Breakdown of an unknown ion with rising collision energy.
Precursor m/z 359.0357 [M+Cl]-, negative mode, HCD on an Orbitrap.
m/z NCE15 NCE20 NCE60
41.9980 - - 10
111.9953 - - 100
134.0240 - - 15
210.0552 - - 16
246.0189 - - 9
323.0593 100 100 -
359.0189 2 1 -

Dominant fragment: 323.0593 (C18H12ClN2O2-) at low energy, 111.9953 (C5H3ClN-) at high energy.
FORMULA	C18H13ClN2O2
SMILES	O=C(Nc1ccc(Oc2ccccc2)cc1)c1ccnc(Cl)c1
